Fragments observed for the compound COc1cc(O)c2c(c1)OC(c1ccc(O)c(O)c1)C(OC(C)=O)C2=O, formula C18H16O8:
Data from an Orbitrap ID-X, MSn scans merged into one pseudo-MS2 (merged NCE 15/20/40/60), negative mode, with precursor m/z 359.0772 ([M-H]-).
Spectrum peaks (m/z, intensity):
pic 65.0031 / 36 "C4HO-"; pic 89.0032 / 22 "C6HO-"
pic 97.0294 / 18 "C5H5O2-"; pic 124.0165 / 38 "C6H4O3-"
pic 139.0400 / 38 "C7H7O3-"; pic 149.0243 / 20 "C8H5O3-"
pic 152.0114 / 10 "C7H4O4-"; pic 165.0192 / 100 "C8H5O4-"
pic 166.0269 / 9 "C8H6O4-"; pic 167.0348 / 37 "C8H7O4-"
pic 178.9983 / 15; pic 193.0138 / 24 "C9H5O5-"
pic 195.0294 / 29 "C9H7O5-"; pic 240.0419 / 10 "C14H8O4-"
pic 256.0365 / 12 "C14H8O5-"; pic 284.0311 / 16 "C15H8O6-"
pic 289.0703 / 49 "C15H13O6-"; pic 299.0543 / 74 "C16H11O6-"
pic 317.0647 / 61 "C16H13O7-"; pic 341.0642 / 14
